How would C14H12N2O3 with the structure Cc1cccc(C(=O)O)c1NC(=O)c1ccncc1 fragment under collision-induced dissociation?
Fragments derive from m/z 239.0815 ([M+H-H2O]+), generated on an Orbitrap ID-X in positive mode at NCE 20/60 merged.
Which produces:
> 30 % at m/z 239.0815.
5–30 % at m/z 160.0394 104.0493 211.0869 79.0415 78.0336 80.0492.
